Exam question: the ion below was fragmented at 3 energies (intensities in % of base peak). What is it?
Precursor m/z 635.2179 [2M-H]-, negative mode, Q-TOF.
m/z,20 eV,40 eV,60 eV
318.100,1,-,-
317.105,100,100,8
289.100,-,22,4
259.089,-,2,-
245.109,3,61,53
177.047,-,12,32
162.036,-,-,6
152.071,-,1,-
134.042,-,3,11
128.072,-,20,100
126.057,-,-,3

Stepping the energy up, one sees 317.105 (C15H14FN4O3-) lose its lead to 128.072 (C6H10NO2-).
fragments	317.105 C15H14FN4O3-; 128.072 C6H10NO2-
formula	C15H15FN4O3
smiles	CC1(C(=O)O)CCN(C(=O)c2cn(-c3ccc(F)cc3)nn2)C1
